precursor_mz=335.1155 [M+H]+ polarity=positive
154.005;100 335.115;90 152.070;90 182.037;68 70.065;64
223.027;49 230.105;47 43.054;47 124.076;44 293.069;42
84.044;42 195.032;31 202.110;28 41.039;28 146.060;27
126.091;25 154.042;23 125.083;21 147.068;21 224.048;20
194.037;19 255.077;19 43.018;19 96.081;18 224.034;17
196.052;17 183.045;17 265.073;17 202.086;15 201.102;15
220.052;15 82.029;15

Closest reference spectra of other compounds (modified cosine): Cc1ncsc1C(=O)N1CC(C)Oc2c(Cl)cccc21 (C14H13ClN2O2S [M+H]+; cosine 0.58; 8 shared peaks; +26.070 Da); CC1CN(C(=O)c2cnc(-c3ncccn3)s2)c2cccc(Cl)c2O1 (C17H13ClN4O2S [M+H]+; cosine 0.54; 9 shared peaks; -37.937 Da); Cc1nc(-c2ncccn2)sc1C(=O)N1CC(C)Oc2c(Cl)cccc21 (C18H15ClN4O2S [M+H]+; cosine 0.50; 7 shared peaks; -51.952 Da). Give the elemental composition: C17H19ClN2O3. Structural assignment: Cc1nc(C(C)C)oc1C(=O)N1CC(C)Oc2c(Cl)cccc21. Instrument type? Orbitrap ID-X. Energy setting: NCE 45%.
